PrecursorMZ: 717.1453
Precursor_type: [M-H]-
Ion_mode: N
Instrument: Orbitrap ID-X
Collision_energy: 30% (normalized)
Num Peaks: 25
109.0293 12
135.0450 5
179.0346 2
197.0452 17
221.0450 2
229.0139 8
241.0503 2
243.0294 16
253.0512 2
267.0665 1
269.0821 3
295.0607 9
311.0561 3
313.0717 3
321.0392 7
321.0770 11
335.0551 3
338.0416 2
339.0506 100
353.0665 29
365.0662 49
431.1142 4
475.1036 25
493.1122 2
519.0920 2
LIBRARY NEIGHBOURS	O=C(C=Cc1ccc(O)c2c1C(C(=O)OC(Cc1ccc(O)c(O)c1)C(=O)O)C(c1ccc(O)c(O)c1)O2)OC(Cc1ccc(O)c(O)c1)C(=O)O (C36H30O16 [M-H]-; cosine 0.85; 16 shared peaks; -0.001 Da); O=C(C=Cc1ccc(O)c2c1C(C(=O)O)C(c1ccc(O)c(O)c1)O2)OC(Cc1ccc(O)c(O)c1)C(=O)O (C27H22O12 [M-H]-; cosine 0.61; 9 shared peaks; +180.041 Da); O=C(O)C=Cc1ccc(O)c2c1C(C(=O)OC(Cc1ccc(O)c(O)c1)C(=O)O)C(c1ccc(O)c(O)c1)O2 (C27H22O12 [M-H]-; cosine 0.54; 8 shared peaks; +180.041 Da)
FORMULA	C36H30O16
FRAGMENTS	475.1036 C26H19O9-, 365.0662 C20H13O7-, 353.0665 C19H13O7-, 339.0506 C18H11O7-, 295.0607 C17H11O5-, 243.0294 C13H7O5-, 197.0452 C9H9O5-, 109.0293 C6H5O2-
NP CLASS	Shikimates and Phenylpropanoids / Lignans
NAME	Rabdosiin
SMILES	C(Cc1ccc(O)c(O)c1)(OC(=O)C1C(C(=O)OC(Cc2ccc(O)c(O)c2)C(=O)O)=Cc2cc(O)c(O)cc2C1c1ccc(O)c(O)c1)C(=O)O
